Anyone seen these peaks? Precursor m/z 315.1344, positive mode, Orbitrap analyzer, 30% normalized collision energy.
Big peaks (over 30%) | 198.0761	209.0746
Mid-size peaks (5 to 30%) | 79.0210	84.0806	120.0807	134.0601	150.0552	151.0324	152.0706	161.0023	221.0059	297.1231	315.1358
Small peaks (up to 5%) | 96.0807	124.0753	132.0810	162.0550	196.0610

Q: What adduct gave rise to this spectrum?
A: [M+H]+
Q: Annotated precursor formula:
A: C17H19N2O4+
Q: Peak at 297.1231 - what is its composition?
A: C17H17N2O3+
Q: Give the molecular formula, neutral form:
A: C17H18N2O4
Q: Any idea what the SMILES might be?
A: O=C(Nc1ccc2c(c1)COC2)c1coc(C2CCOCC2)n1
